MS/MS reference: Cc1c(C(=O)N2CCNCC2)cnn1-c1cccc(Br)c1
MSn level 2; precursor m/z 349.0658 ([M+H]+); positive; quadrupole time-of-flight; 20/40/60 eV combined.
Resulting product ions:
Big peaks (30-100%) at m/z 262.983.
Mid-size peaks (5-30%) at m/z 155.061 156.069 184.064 349.067.
Small peaks (0-5%) at m/z 129.058.
